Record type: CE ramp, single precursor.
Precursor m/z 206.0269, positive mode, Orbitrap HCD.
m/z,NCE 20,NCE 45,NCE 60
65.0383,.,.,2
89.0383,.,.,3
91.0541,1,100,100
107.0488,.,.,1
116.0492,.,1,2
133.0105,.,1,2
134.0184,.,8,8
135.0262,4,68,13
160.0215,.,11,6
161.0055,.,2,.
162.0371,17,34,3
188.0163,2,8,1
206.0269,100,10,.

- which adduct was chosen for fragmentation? [M+H]+
- Fragmentation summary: 162.0371 C9H8NS+; 160.0215 C9H6NS+
- Empirical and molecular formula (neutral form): C10H7NO2S
- SMILES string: c1nc(-c2ccc(C(=O)O)cc2)cs1
